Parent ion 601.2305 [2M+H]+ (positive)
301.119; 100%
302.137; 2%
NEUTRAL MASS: 300.1110
FORMULA: C16H16N2O4
FRAGMENTS: 301.119 C16H17N2O4+
INSTRUMENT: Bruker timsTOF Pro 2
COLLISION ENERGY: 20/40/60 eV combined
CCS: 280.3
